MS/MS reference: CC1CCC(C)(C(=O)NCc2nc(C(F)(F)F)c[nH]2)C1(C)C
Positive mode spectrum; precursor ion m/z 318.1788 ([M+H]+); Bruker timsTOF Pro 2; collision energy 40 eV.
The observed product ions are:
166.0592/3
149.0331/22
125.1332/100
83.0860/89
69.0707/37
